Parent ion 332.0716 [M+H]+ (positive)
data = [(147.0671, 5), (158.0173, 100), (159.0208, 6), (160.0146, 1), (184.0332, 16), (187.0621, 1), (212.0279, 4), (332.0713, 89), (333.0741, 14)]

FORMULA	C15H11ClFN5O
GROUPS	lactam; nitrile; benzene ring; aryl fluoride; aryl chloride
SMILES	Fc1cc(N2CCC(Nc3cnc(C#N)cn3)C2=O)ccc1Cl
INSTRUMENT	Bruker timsTOF Pro 2
COLLISION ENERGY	20 eV
CCS	181.1
